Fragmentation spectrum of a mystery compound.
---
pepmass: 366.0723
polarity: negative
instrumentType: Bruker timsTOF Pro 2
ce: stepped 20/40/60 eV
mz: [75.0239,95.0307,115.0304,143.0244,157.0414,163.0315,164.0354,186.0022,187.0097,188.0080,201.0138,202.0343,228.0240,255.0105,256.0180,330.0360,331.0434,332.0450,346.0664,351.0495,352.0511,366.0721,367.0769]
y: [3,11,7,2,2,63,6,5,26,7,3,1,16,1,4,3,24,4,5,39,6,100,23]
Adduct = [M-H]-
Neutral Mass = 367.0791
Precursor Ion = C19H13FN3O2S-
Formula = C19H14FN3O2S
Smiles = COc1ccc(-c2csc(NC(=O)c3ccccc3F)n2)cc1CC#N
Name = N-{4-[3-(cyanomethyl)-4-methoxyphenyl]-1,3-thiazol-2-yl}-2-fluorobenzamide
